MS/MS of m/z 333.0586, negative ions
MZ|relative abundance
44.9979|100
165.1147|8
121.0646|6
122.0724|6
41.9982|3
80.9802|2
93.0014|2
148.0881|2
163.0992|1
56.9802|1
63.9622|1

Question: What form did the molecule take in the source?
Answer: [M+HCOO]-
Question: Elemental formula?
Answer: C11H16N2O3S2
Question: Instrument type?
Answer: Orbitrap ID-X
Question: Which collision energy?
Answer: NCE 60%
